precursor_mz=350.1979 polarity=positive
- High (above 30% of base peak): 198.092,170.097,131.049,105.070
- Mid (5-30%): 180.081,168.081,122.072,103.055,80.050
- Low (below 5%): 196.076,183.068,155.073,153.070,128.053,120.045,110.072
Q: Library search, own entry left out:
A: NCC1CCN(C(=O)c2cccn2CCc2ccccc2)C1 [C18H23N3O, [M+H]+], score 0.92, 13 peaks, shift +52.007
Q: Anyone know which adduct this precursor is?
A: [M+H]+
Q: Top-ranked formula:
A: C20H23N5O
Q: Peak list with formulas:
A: 198.092 C13H12NO+; 170.097 C12H12N+; 105.070 C8H9+
Q: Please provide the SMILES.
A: CN(Cc1nnc2n1CCC2)C(=O)c1cccn1CCc1ccccc1
Q: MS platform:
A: Bruker timsTOF Pro 2
Q: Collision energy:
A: 40 eV
Q: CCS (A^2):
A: 179.0
